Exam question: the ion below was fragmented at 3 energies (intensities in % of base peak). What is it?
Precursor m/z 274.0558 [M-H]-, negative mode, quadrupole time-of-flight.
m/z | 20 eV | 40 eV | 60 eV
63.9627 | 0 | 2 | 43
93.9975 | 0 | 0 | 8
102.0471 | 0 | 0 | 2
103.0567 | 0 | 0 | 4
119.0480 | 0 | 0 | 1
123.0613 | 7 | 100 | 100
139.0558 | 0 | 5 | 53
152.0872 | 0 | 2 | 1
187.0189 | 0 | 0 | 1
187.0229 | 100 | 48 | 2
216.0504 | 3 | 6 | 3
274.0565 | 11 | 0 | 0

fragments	123.0613 C8H8F-, 63.9627 O2S-
formula	C11H14FNO4S
smiles	Cc1cc(S(=O)(=O)N(C)CC(=O)O)cc(C)c1F
